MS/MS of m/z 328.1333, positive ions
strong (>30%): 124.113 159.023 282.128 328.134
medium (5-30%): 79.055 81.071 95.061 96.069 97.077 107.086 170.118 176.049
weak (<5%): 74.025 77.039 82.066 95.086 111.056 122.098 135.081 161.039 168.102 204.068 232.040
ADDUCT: [M+H]+
FORMULA: C14H21N3O4S
FRAGMENTS: 282.128 C13H20N3O2S+; 170.118 C9H16NO2+; 124.113 C8H14N+; 96.069 C5H8N2+; 81.071 C6H9+
NEUTRAL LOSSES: CH2O2 (formic acid (or H2O + CO)) to 282.128
SMILES: Cc1n[nH]c(C)c1S(=O)(=O)N1C(C(=O)O)CC2CCCCC21
INSTRUMENT: Bruker timsTOF Pro 2
COLLISION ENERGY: stepped 20/40/60 eV
CCS: 173.4
